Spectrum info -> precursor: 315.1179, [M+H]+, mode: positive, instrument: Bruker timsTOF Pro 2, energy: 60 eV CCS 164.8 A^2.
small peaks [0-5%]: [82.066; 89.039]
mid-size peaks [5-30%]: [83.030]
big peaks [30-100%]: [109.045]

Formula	C14H19FN2O3S
Precursor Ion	C14H20FN2O3S+
Fragments	109.045 C7H6F+
Diagnostic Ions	109.045 = fluorobenzyl
Smiles	CCC1C(=O)NCCCN1S(=O)(=O)Cc1cccc(F)c1
